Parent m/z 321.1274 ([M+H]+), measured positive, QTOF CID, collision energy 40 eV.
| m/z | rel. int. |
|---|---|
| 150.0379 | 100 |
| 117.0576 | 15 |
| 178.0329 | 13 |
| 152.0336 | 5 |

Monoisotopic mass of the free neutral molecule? 320.1195
What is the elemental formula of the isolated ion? C16H21N2O3S+
Note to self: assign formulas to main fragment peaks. 178.0329 C9H8NOS+; 152.0336 C7H6NO3+; 150.0379 C8H8NS+; 117.0576 C8H7N+
Deduce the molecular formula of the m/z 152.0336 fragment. C7H6NO3+
Loss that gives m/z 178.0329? C7H13NO2
Which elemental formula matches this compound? C16H20N2O3S
How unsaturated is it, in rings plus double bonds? 8
What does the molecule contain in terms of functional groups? amide, lactam, thioether, benzene ring
Proposed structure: CC(NC(=O)CN1C(=O)CSc2ccccc21)C1CCCO1
Title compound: 2-(3-oxo-3,4-dihydro-2H-1,4-benzothiazin-4-yl)-N-[1-(oxolan-2-yl)ethyl]acetamide
